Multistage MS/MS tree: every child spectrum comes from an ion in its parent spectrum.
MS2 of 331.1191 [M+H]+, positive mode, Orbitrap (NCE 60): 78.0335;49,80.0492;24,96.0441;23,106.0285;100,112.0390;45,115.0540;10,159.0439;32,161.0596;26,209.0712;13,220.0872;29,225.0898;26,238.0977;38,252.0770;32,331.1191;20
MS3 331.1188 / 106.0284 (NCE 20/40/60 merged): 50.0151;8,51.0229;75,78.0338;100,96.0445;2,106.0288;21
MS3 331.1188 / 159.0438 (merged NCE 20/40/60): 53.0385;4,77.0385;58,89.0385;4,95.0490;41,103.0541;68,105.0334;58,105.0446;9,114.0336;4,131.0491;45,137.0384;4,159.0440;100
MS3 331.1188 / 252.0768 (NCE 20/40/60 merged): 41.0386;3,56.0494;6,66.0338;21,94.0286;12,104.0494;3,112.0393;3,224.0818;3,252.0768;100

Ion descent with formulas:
C19H15N4O2+, minus C13H11N3O gives C6H4NO+
C19H15N4O2+, minus C5H5N gives C14H10N3O2+
Question: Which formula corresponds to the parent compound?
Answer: C19H14N4O2
Question: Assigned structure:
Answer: Cc1cc(-c2nc3ncccc3o2)ccc1NC(=O)c1cccnc1
